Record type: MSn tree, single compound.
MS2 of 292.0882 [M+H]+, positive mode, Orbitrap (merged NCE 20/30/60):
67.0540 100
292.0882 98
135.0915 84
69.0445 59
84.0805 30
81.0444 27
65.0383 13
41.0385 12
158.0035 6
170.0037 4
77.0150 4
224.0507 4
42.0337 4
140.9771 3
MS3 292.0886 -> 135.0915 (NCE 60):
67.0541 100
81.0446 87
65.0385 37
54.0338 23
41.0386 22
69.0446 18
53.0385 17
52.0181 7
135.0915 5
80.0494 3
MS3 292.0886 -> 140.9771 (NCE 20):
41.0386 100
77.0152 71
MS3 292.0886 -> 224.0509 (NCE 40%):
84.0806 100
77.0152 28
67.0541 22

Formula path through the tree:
C11H19ClN3O2S+ -(C3H8ClNO2S)-> C8H11N2+
C11H19ClN3O2S+ -(C8H13N3)-> C3H6ClO2S+
C11H19ClN3O2S+ -(C3H4N2)-> C8H15ClNO2S+
FORMULA: C11H18ClN3O2S
SMILES: O=S(=O)(CCCCl)NC1CC(Cn2cccn2)C1
